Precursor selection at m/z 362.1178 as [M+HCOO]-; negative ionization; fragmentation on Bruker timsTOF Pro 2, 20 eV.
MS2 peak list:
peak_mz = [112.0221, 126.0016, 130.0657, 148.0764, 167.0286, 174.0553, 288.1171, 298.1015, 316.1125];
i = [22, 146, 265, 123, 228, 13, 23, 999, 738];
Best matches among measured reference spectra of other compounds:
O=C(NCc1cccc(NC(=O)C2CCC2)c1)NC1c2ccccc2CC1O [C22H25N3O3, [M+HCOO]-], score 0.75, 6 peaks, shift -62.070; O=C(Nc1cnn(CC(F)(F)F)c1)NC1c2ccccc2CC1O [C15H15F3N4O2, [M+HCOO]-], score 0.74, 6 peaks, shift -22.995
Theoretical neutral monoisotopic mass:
317.1198
What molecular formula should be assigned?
C16H19N3O2S
Note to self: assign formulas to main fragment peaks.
316.1125 C16H18N3O2S-; 298.1015 C16H16N3OS-; 167.0286 C7H7N2OS-; 148.0764 C9H10NO-; 130.0657 C9H8N-
Structure, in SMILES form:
Cc1nc(C)c(CNC(=O)NC2c3ccccc3CC2O)s1
Name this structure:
3-[(2,4-dimethyl-1,3-thiazol-5-yl)methyl]-1-[(1S,2R)-2-hydroxy-2,3-dihydro-1H-inden-1-yl]urea
